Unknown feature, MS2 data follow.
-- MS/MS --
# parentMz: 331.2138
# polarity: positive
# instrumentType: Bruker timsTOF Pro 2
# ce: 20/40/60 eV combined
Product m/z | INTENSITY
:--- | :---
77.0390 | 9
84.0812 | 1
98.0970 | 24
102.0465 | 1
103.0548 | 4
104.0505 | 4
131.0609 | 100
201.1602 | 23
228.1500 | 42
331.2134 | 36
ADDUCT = [M+H]+
FORMULA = C18H26N4O2
SMILES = CCCNC(=O)OCC1CCCCN1Cc1ccc2cn[nH]c2c1
